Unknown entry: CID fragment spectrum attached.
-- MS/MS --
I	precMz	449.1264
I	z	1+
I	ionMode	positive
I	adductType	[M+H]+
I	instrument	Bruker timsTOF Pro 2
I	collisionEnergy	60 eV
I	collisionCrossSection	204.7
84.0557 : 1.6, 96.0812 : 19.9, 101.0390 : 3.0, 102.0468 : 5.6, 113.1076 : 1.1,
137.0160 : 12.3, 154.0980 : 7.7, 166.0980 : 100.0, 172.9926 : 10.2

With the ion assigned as [M+H]+, the free molecule has mass 449.1264 - 1.0073 = 448.1191.
Searched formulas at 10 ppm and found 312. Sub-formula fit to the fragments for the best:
C14H20N6O11 +0.3 ppm, 100%
C20H18F2N4O6 -0.7 ppm, 100%
C20H22Cl2N6O2 +2.2 ppm, 100%
Candidates C20H22Cl2N6O2 and C14H20N6O11 explain the spectrum equally; C20H22Cl2N6O2 is correct (+2.2 ppm, RDBE 12).
Sub-formulas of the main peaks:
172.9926 C8H7Cl2+, loss of C12H16N6O2
166.0980 C8H12N3O+, loss of C12H11Cl2N3O
154.0980 C7H12N3O+, loss of C13H11Cl2N3O
137.0160 C8H6Cl+, loss of C12H17ClN6O2
102.0468 C8H6+, loss of C12H17Cl2N6O2
Match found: C20H22Cl2N6O2 / CC(c1cc(Cl)ccc1Cl)n1nccc1NC(=O)Cn1nc2n(c1=O)CCCCC2
